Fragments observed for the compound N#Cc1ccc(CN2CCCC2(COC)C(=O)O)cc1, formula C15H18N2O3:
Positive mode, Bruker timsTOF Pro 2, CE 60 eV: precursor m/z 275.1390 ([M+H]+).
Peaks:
116.0505 100 "C8H6N+"; 89.0391 99 "C7H5+"; 90.0345 7; 82.0659 4 "C5H8N+"; 63.0232 2
CCS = 166.0
